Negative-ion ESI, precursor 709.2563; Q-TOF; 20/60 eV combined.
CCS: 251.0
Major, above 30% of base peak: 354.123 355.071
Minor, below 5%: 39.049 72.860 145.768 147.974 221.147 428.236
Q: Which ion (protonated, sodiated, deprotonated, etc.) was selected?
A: [2M-H]-
Q: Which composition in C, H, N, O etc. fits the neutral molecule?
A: C14H21N5O4S
